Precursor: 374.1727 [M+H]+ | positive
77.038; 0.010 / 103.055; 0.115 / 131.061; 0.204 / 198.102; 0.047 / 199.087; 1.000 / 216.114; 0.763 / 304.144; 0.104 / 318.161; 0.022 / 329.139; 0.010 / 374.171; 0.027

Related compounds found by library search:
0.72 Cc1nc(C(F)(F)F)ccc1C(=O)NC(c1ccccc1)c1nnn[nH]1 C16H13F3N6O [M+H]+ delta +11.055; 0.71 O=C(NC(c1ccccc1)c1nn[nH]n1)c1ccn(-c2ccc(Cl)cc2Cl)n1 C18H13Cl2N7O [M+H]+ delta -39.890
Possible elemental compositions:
C18H28ClNO5 (-0.5 ppm), C14H24ClF4N5 (-0.6 ppm), C20H19N7O (+0.8 ppm), C14H29F2N3O2S2 (-4.0 ppm), C17H23N7OS (-8.2 ppm); 73 CHNOPSFCl formulas within 10 ppm
What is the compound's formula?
C20H19N7O
What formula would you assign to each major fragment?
304.144 C19H18N3O+; 216.114 C12H14N3O+; 199.087 C12H11N2O+; 198.102 C12H12N3+
Which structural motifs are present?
amide; benzene ring; pyrazole
Any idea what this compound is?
5-methyl-1-(4-methylphenyl)-N-[phenyl(1H-1,2,3,4-tetrazol-5-yl)methyl]-1H-pyrazole-3-carboxamide
Predicted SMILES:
Cc1ccc(-n2nc(C(=O)NC(c3ccccc3)c3nnn[nH]3)cc2C)cc1
Instrument:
Bruker timsTOF Pro 2
Which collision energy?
20 eV
Collision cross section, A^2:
197.1
